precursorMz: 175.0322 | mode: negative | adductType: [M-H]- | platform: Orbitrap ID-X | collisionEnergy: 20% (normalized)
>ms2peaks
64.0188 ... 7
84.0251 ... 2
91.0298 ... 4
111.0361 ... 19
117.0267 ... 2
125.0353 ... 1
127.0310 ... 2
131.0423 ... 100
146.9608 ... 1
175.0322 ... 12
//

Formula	C6H6F2N2O2
Precursor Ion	C6H5F2N2O2-
Neutral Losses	CO2 (carbon dioxide) to 131.0423
Smiles	Cn1ncc(C(=O)O)c1C(F)F
